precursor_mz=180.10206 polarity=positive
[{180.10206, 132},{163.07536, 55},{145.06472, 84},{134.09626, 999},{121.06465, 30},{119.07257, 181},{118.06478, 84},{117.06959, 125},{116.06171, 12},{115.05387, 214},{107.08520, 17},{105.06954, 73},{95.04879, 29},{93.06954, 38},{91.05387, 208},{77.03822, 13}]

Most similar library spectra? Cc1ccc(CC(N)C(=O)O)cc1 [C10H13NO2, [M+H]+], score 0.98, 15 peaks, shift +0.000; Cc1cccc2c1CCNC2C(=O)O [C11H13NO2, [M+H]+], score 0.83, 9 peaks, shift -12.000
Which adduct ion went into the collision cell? [M+H]+
Uncharged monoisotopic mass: 179.0946
Formula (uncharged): C10H13NO2
Which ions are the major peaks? 134.09626 C9H12N+; 119.07257 C8H9N+; 117.06959 C9H9+; 115.05387 C9H7+; 91.05387 C7H7+
Losses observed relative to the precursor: CH2O2 (formic acid (or H2O + CO)) to 134.09626
Q: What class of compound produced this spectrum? Organic acids and derivatives / Carboxylic acids and derivatives
Annotated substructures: carboxylic acid; primary amine; benzene ring
Compound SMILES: Cc1cccc(CC(N)C(=O)O)c1
What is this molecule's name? 3-Methyl-L-phenylalanine
Instrument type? Orbitrap ID-X
CE: merged NCE 15/20/60
